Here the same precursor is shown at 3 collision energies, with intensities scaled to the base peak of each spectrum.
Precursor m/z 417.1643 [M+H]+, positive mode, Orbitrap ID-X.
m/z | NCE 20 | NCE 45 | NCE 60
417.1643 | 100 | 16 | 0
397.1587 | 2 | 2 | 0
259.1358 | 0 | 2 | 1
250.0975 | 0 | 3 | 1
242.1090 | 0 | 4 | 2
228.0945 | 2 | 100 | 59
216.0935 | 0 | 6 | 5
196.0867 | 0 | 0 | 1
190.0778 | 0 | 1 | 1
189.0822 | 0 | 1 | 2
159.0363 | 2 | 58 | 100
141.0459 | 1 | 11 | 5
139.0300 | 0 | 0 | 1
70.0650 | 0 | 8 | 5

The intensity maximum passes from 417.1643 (C20H20F3N6O+) at low energy to 159.0363 (C6H5F2N2O+) at high energy.
Q: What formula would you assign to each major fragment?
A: 228.0945 C10H12F2N3O+, 159.0363 C6H5F2N2O+, 141.0459 C6H6FN2O+
Q: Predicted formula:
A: C20H19F3N6O
Q: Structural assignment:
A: Cn1cc(C(=O)N2CCN(c3ncnc(-c4ccccc4)c3F)CC2)c(C(F)F)n1
